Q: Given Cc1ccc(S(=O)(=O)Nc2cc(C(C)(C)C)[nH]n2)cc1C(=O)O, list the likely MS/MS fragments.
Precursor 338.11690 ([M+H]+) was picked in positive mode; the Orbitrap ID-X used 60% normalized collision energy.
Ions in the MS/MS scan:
* mz 57.06959 rel 10
* mz 90.04607 rel 4
* mz 94.06474 rel 6
* mz 96.05524 rel 5
* mz 108.08038 rel 4
* mz 118.04092 rel 9
* mz 124.08650 rel 100
* mz 138.10220 rel 10
* mz 139.10998 rel 13
* mz 145.07567 rel 9
* mz 170.07100 rel 7
* mz 172.08646 rel 5
